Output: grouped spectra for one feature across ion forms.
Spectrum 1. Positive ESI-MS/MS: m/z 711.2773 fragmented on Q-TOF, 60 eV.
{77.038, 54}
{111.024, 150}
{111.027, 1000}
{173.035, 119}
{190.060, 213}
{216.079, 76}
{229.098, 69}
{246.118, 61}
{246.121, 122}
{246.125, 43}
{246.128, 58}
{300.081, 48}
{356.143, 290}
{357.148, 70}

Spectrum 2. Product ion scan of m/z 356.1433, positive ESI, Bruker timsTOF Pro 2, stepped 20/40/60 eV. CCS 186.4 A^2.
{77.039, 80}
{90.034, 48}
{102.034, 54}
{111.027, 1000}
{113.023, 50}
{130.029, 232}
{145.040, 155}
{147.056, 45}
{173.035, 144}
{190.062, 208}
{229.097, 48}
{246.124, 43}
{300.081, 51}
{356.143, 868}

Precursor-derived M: 355.1350 from 711.2773 as [2M+H]+; 355.1360 from 356.1433 as [M+H]+.
Which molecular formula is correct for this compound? C19H21N3O2S. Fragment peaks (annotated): from the [2M+H]+ precursor, 356.143 C19H22N3O2S+; 229.098 C13H13N2O2+; 173.035 C9H5N2O2+; 111.027 C6H7S+; 77.038 C6H5+. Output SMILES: CC(C)Cn1nc(C(=O)NC(C)c2cccs2)c2ccccc2c1=O.
